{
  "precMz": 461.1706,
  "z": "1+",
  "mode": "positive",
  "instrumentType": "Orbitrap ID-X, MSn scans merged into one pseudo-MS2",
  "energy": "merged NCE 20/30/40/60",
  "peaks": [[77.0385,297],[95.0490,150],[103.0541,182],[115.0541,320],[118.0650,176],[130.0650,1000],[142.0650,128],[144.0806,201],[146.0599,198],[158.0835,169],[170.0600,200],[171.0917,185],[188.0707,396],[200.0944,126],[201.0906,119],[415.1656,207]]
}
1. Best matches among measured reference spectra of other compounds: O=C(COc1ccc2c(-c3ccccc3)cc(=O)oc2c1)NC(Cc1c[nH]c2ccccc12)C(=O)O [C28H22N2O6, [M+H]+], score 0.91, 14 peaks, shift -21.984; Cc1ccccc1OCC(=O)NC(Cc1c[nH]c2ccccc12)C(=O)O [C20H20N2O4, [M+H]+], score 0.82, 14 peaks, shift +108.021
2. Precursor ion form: [M+H]+
3. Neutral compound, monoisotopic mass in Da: 460.1634
4. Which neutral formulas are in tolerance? C26H24N2O6 (-0.2 ppm), C18H28F4N2O5S (-4.7 ppm), C15H34ClN6O2PS2 (+4.9 ppm); 138 CHNOPSFCl formulas within 5 ppm
5. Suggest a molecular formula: C26H24N2O6
6. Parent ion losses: CH2O2 (formic acid (or H2O + CO)) to 415.1656
7. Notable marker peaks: 130.0650 = indolylmethyl (quinolinium), 77.0385 = phenyl
8. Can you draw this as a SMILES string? c1(C)c(OCC(=O)NC(Cc2c[nH]c3ccccc23)C(=O)O)ccc2c3c(c(=O)oc12)CCC3
9. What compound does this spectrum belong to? EiM07-17170
